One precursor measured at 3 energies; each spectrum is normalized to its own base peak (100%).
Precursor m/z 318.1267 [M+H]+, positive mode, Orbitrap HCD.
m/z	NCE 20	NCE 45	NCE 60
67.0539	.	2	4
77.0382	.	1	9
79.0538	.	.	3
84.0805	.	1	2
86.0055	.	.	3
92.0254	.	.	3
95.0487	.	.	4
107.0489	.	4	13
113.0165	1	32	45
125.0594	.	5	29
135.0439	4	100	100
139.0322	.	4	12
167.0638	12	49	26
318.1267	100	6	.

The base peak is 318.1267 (C16H20N3O2S+) when the collision energy is low and 135.0439 (C8H7O2+) when it is high.
Question: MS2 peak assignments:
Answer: 167.0638 C8H11N2S+; 139.0322 C6H7N2S+; 135.0439 C8H7O2+; 113.0165 C4H5N2S+; 107.0489 C7H7O+
Question: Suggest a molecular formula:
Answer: C16H19N3O2S
Question: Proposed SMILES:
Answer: COc1cccc(C(=O)NCC2CCCN2c2nccs2)c1
